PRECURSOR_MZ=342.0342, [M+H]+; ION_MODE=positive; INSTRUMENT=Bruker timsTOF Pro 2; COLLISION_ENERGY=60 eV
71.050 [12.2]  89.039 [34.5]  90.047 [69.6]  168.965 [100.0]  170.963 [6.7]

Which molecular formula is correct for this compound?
C14H16BrNO4
Proper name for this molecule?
2-{N-[(3-bromophenyl)methyl]-1-(oxolan-2-yl)formamido}acetic acid
Structural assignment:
O=C(O)CN(Cc1cccc(Br)c1)C(=O)C1CCCO1
